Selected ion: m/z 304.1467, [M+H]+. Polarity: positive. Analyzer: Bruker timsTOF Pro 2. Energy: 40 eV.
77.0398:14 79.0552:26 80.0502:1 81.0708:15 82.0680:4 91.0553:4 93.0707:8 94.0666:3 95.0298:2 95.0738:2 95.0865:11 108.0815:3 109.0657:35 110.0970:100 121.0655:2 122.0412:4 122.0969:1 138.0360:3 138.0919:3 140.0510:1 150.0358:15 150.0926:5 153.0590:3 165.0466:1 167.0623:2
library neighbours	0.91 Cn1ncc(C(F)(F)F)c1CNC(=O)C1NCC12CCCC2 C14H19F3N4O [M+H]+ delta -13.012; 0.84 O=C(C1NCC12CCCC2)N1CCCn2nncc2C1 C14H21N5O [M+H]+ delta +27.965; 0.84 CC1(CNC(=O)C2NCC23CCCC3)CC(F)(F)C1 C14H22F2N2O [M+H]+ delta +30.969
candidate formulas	C16H18FN3O2 (+3.7 ppm), C10H20F3N3O4 (-3.9 ppm), C13H22ClF4N (+5.7 ppm), C13H19F6N (-9.1 ppm); 29 CHNOPSFCl formulas within 10 ppm
formula	C16H18FN3O2
smiles	O=C(NCc1noc2ccc(F)cc12)C1NCC12CCCC2
